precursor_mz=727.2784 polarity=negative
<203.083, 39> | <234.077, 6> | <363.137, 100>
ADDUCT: [2M-H]-
FORMULA: C21H20N2O4
FRAGMENTS: 363.137 C21H19N2O4-; 234.077 C12H12NO4-; 203.083 C11H11N2O2-
RDBE: 13
SMILES: O=C(O)C(Cc1c[nH]c2ccccc12)NC(=O)C1CCOc2ccccc21
INSTRUMENT: Bruker timsTOF Pro 2
COLLISION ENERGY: 20/40/60 eV combined
CCS: 252.7
